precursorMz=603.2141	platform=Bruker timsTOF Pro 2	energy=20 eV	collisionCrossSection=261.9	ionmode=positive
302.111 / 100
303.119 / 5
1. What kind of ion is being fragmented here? [2M+H]+
2. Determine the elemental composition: C13H14F3N3O2
